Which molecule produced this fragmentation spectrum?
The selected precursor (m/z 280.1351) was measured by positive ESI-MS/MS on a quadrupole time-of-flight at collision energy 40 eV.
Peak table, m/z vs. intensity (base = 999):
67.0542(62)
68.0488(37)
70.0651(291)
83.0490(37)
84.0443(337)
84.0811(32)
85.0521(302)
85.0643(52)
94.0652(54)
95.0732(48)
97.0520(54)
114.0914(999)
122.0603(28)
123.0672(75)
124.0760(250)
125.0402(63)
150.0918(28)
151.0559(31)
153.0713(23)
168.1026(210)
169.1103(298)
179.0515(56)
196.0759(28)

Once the [M+H]+ adduct is accounted for, M = 280.1351 - 1.0073 = 279.1278 Da.
Mass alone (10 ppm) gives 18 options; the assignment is C15H18FNO3, error +2.7 ppm, RDBE 7.
MS2 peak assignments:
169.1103 C9H15NO2+, loss of C6H4FO
125.0402 C7H6FO+, loss of C8H13NO2
124.0760 C7H10NO+, loss of C8H9FO2
123.0672 C7H9NO+, loss of C8H10FO2
114.0914 C6H12NO+, loss of C9H7FO2
85.0521 C4H7NO+, loss of C11H12FO2
84.0443 C4H6NO+, loss of C11H13FO2
70.0651 C4H8N+, loss of C11H11FO3; pyrrolinium (proline/pyrrolidine immonium)
67.0542 C5H7+, loss of C10H12FNO3
Which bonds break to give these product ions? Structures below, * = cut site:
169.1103 *C1CCN(C2CCOCC2)C1=O
125.0402 *C(*)Oc1ccc(F)cc1
114.0914 *CN(*)C1CCOCC1
85.0521 *C1CCN(*)C1=O
Record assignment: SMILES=O=C1C(Oc2ccc(F)cc2)CCN1C1CCOCC1; formula=C15H18FNO3
